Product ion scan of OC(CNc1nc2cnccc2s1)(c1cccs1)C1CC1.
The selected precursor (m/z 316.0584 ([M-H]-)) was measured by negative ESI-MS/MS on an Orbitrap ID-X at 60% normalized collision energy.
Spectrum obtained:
    (232.0539 48) <C11H10N3OS->
    (150.0123 95) <C6H4N3S->
    (149.0044 813) <C6H3N3S->
    (135.0015 999) <C6H3N2S->
    (108.0449 42)
    (82.9955 380) <C4H3S->
    (57.9751 56)
